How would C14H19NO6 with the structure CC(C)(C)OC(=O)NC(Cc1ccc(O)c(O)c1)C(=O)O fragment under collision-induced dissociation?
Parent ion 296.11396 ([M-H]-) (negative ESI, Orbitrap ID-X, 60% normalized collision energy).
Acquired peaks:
41.99799; I=11,
72.00847; I=35,
100.00333; I=35,
123.04439; I=43,
135.04436; I=100,
151.03920; I=12,
160.03949; I=30,
178.05002; I=30
